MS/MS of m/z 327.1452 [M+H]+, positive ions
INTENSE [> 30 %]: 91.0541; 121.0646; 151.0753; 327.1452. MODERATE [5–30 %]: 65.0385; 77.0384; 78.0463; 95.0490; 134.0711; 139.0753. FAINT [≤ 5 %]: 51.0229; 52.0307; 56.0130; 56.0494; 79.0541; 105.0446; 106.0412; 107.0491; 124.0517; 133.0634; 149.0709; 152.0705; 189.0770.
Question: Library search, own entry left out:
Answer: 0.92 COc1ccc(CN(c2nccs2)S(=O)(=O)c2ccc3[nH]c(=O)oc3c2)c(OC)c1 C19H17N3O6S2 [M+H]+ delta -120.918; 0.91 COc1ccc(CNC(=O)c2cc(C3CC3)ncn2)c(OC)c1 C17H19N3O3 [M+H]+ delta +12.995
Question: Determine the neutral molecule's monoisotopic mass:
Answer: 326.1379
Question: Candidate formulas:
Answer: C17H18N4O3 (+0.1 ppm), C9H19F5N4O3 (+0.6 ppm), C13H23FO8 (+0.7 ppm), C9H22N6O5S (+2.1 ppm), C10H24ClN6O2P (-2.3 ppm); 25 CHNOPSFCl formulas within 5 ppm
Question: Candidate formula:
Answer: C17H18N4O3
Question: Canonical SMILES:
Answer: COc1ccc(CNC(=O)c2ccc3nc(C)cn3n2)c(OC)c1
Question: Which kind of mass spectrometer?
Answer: Orbitrap ID-X, MSn scans merged into one pseudo-MS2
Question: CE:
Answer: NCE 20/40/45/60 merged
